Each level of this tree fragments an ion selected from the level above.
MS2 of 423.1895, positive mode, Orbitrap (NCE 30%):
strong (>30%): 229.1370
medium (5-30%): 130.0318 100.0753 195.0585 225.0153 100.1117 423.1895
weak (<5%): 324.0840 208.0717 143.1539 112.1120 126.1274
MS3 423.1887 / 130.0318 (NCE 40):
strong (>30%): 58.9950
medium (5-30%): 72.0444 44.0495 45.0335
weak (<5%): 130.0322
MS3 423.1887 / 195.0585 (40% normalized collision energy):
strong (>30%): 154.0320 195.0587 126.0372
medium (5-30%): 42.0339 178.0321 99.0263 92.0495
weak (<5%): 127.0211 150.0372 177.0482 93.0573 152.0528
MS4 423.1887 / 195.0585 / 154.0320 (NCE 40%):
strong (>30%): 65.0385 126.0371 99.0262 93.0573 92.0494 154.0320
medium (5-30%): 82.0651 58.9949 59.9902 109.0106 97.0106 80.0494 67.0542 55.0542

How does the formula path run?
C20H31N4O2S2+, minus C15H23N3OS gives C5H8NOS+
C20H31N4O2S2+, minus C11H20N2OS gives C9H11N2OS+, minus C2H3N gives C7H8NOS+
Adduct	[M+H]+
Formula	C20H30N4O2S2
Smiles	n1c(CSC(C)C(=O)NCCN2CCCC(C)C2)[nH]c(=O)c2c(C)c(C)sc12
